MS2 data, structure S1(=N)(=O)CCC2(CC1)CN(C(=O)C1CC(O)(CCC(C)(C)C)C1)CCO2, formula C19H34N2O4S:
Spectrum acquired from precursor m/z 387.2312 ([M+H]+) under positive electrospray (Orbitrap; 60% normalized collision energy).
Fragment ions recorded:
<mz>57.0696 81.0695 95.0488 95.0854 165.1270 109.0643</mz>
<y>100 95 75 41 36 35</y>
